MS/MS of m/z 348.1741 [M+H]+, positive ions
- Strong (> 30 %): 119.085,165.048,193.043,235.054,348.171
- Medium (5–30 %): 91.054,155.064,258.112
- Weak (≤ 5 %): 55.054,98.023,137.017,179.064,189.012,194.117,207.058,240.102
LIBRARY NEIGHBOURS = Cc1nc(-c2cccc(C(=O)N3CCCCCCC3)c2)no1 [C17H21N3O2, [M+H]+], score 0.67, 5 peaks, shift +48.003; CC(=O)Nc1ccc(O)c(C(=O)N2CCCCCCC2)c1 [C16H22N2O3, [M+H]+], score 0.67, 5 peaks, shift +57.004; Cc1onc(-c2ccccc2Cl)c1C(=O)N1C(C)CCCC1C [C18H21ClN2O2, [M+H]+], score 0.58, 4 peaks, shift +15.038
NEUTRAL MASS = 347.1667
FORMULA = C18H25N3O2S
FRAGMENTS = 235.054 C11H11N2O2S+, 193.043 C9H9N2OS+, 165.048 C8H9N2S+
GROUPS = amide; lactam; thioether; pyridine
SMILES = CCN1C(=O)C(CC(=O)NC2CCCCCC2)Sc2ncccc21
NAME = N-CYCLOHEPTYL-2-{1-ETHYL-2-OXO-1H,2H,3H-PYRIDO[2,3-B][1,4]THIAZIN-3-YL}ACETAMIDE
INSTRUMENT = Orbitrap ID-X
COLLISION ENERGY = stepped or merged NCE 20/30/60
